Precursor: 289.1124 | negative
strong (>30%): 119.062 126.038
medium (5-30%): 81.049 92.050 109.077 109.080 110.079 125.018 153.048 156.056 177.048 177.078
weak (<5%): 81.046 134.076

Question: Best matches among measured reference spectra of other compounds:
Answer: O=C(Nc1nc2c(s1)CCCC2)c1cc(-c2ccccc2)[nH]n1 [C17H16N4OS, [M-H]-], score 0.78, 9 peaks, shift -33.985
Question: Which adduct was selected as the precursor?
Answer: [M-H]-
Question: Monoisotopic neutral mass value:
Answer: 290.1201
Question: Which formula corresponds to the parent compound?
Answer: C14H18N4OS
Question: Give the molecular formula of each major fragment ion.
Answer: 153.048 C7H9N2S-, 126.038 C6H8NS-, 125.018 C5H5N2S-, 119.062 C7H7N2-, 109.077 C6H9N2-, 92.050 C6H6N-
Question: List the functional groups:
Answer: amide, pyrazole, thiazole
Question: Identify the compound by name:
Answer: 3-propyl-N-(4,5,6,7-tetrahydro-1,3-benzothiazol-2-yl)-1H-pyrazole-5-carboxamide
Question: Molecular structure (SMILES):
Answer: CCCc1cc(C(=O)Nc2nc3c(s2)CCCC3)[nH]n1
Question: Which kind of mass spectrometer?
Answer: Bruker timsTOF Pro 2
Question: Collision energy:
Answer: 60 eV
Question: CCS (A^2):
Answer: 177.2
